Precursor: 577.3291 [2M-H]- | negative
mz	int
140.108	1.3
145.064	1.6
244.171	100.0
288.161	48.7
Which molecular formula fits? C17H23NO3. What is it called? 3-(cyclohexylcarbamoyl)-2-methyl-2-phenylpropanoic acid. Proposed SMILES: OC(=O)C(C)(CC(=O)NC1CCCCC1)c1ccccc1. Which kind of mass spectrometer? Bruker timsTOF Pro 2. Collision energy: 20/40/60 eV combined. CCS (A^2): 238.3.
